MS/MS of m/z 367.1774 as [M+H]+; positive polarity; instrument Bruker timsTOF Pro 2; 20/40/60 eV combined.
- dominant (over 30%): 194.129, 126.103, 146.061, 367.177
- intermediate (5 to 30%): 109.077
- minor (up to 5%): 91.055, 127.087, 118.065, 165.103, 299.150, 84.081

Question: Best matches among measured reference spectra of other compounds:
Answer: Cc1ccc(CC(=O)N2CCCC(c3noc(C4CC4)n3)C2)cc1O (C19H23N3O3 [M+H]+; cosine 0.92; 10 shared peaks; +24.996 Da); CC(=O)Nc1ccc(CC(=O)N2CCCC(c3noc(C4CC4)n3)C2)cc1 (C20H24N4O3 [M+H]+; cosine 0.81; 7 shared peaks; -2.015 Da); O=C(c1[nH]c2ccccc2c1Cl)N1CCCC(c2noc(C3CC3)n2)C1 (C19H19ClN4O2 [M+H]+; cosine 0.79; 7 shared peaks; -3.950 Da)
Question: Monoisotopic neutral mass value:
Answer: 366.1692
Question: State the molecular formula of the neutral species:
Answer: C20H22N4O3
Question: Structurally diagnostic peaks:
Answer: 91.055 = benzyl/tropylium, 84.081 = tetrahydropyridinium (piperidine type)
Question: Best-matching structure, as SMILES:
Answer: O=C1Cc2ccc(CC(=O)N3CCCC(c4noc(C5CC5)n4)C3)cc2N1
Question: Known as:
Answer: 6-{2-[3-(5-cyclopropyl-1,2,4-oxadiazol-3-yl)piperidin-1-yl]-2-oxoethyl}-2,3-dihydro-1H-indol-2-one
